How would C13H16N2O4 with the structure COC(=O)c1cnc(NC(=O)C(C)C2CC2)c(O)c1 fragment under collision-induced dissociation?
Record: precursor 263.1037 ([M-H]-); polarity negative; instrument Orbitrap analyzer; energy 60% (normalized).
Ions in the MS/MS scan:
> 30 %:
167.0455	108.0324
5–30 %:
152.0221	124.0276
